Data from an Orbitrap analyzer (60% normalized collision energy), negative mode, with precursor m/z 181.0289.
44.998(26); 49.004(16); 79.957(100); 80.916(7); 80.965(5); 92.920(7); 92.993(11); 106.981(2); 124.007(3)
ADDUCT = [M-H]-
FORMULA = C4H10N2O4S
FRAGMENTS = 80.965 HO3S-; 79.957 O3S-
